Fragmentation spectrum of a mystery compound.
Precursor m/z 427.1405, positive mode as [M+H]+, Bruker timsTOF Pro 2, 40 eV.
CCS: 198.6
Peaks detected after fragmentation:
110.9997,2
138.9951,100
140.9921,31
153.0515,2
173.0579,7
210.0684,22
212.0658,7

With [M+H]+ as the ion type, we get M = 427.1405 - 1.0073 = 426.1332.
232 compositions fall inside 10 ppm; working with C21H22ClF3N2O2 (+2.4 ppm; RDBE 10).
Consistent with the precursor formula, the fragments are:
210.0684 C11H13ClNO+, loss of C10H10F3NO
173.0579 C9H8F3+, loss of C12H15ClN2O2
138.9951 C7H4ClO+, loss of C14H19F3N2O
Solution: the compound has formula C21H22ClF3N2O2 and SMILES CC(NC(=O)C(NC(=O)c1ccccc1Cl)C(C)C)c1cccc(C(F)(F)F)c1.
